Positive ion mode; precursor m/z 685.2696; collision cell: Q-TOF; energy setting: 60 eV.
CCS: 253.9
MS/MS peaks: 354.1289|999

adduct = [2M+Na]+
neutral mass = 331.1395
formula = C16H20F3NO3
precursor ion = C32H40F6N2NaO6+
